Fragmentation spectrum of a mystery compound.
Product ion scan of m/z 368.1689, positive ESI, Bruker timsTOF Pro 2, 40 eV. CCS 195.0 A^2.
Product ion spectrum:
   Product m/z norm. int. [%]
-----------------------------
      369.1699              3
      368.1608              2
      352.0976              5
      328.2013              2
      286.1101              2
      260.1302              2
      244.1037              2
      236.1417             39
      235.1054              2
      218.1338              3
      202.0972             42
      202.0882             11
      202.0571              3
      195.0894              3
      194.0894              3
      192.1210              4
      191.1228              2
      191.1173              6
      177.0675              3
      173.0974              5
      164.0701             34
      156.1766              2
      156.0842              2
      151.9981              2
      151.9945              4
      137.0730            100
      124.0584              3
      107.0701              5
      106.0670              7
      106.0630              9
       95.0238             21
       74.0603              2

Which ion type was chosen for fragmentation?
[M+Na]+
Monoisotopic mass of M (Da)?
345.1801
Which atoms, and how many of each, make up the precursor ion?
C17H23N5NaO3+
Can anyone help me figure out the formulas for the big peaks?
137.0730 C7H9N2O+, 106.0630 C5H9NNa+, 95.0238 C4H3N2O+
Composition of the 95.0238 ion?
C4H3N2O+
The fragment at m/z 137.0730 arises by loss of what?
C10H14N3NaO2
What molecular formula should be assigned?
C17H23N5O3
Rings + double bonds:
9
functional_groups:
amide, morpholine, imidazole
SMILES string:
CC1OCCN(C(=O)c2cn(C(C)C)cn2)C1c1nc(C2CC2)no1
